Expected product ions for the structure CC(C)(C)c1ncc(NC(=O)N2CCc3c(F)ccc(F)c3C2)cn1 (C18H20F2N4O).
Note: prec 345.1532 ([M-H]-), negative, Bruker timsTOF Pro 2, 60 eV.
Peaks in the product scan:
93.0140=8 (C6H2F-),113.0216=6 (C6H3F2-),119.0305=3 (C8H4F-),123.0934=5,126.0356=2,134.0725=24 (C7H8N3-),135.0806=64,139.0363=2 (C8H5F2-),148.0565=9 (C9H7FN-),150.1036=100 (C8H12N3-),160.0513=4 (C8H6N3O-)
Ion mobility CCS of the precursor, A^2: 189.7
